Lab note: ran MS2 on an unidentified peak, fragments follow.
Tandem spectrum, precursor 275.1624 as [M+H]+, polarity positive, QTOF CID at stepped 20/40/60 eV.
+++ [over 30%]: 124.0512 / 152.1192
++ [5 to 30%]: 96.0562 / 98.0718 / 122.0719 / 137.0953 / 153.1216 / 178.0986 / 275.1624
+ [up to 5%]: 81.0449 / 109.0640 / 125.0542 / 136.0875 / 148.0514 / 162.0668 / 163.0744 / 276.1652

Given [M+H]+, one obtains M = 275.1624 - 1.0073 = 274.1551 Da.
14 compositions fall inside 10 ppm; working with C13H18N6O (+3.3 ppm; RDBE 8).
Fragments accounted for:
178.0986 C9H12N3O+, loss of C4H7N3
152.1192 C8H14N3+, loss of C5H5N3O
136.0875 C7H10N3+, loss of C6H9N3O
124.0512 C5H6N3O+, loss of C8H13N3
98.0718 C4H8N3+, loss of C9H11N3O
96.0562 C4H6N3+, loss of C9H13N3O
Candidate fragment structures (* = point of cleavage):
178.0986 *C(=O)Nc1ccc(C(C)(C)C)nn1
152.1192 *Nc1ccc(C(C)(C)C)nn1
124.0512 *C(=O)Nc1ccn(C)n1
98.0718 *Nc1ccn(C)n1
Answer: 1-(6-tert-butylpyridazin-3-yl)-3-(1-methyl-1H-pyrazol-3-yl)urea; C13H18N6O; n1(C)ccc(NC(=O)Nc2ccc(C(C)(C)C)nn2)n1
